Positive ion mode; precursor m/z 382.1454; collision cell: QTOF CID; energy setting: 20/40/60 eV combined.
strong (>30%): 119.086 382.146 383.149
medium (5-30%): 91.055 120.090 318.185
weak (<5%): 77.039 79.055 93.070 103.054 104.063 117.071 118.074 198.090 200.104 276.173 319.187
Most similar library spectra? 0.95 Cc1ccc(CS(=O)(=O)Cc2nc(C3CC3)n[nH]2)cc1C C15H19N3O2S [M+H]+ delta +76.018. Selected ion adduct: [M+Na]+. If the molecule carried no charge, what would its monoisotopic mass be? 359.1555. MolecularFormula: C20H25NO3S. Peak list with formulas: 200.104 C11H15NNaO+, 198.090 C11H13NNaO+, 119.086 C9H11+, 117.071 C9H9+, 103.054 C8H7+, 91.055 C7H7+. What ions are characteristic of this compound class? 91.055 = benzyl/tropylium; 77.039 = phenyl. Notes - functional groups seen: amide, sulfone, benzene ring. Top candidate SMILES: N(C(=O)CS(=O)(=O)Cc1cc(C)ccc1C)c1cccc(C(C)C)c1.
